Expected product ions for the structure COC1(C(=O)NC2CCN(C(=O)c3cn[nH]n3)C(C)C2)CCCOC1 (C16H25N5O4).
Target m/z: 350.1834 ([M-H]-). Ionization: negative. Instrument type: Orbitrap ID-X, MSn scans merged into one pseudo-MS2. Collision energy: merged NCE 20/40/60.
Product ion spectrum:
350.1834=100  184.0978=68  167.1189=9  158.0822=37  152.0716=48  126.0560=35  124.0404=30  122.0612=6  96.0455=16  83.0501=14  55.0188=13  41.9983=51
